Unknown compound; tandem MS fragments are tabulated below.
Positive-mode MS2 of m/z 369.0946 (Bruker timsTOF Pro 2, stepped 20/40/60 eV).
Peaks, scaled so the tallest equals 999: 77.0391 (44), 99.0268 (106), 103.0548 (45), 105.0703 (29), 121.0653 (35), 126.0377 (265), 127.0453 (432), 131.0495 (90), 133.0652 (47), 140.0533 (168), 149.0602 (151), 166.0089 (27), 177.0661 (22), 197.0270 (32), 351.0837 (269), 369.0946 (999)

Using [M+H]+, the arithmetic 369.0946 - 1.0073 gives 368.0873 Da for M.
Mass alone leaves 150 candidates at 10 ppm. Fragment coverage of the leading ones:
C11H15F3N6O3S -1.4 ppm, 100%
C14H14F2N6O2S +1.7 ppm, 100%
C16H20N2O4S2 +2.4 ppm, 100%
Fragment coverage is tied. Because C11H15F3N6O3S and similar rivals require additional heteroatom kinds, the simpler C16H20N2O4S2 is chosen (+2.4 ppm; RDBE 8).
Interpreting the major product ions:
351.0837 C16H19N2O3S2+, loss of water (H2O)
149.0602 C9H9O2+, loss of C7H12N2O2S2
140.0533 C7H10NS+, loss of C9H11NO4S
133.0652 C9H9O+, loss of C7H12N2O3S2
131.0495 C9H7O+, loss of C7H14N2O3S2
127.0453 C6H9NS+, loss of C10H12NO4S
126.0377 C6H8NS+, loss of C10H13NO4S
It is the C16H20N2O4S2 compound drawn as c1(CCNS(=O)(=O)c2cc(C(=O)O)c(C)cc2C)sc(C)nc1C.
